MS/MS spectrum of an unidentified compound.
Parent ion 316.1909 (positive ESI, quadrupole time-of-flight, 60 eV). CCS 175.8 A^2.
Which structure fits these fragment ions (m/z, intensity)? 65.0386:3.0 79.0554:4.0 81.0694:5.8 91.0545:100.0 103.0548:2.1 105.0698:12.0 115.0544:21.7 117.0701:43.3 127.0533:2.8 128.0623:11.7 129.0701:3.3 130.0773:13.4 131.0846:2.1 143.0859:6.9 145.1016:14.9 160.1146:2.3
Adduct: [M+H]+
Formula: C19H25NO3
Smiles: O=C(O)C1CCC(C(=O)N2CCC(Cc3ccccc3)C2)CC1
